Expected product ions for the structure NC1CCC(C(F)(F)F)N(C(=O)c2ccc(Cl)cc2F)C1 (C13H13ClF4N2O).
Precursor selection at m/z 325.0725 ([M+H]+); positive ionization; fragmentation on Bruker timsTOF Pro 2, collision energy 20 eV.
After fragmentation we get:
[152.0692, 11],[156.9858, 100],[308.0465, 37],[325.0725, 11]
